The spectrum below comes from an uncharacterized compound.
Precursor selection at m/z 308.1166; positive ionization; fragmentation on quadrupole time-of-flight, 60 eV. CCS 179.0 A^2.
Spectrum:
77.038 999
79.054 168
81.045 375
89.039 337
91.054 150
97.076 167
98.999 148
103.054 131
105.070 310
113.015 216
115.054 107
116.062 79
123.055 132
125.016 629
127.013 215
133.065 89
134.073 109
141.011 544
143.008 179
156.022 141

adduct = [M+H]+
formula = C15H18ClN3O2
smiles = CCOc1cc(Cl)ccc1CNC(=O)c1cc(C)nn1C
name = N-[(4-chloro-2-ethoxyphenyl)methyl]-1,3-dimethyl-1H-pyrazole-5-carboxamide
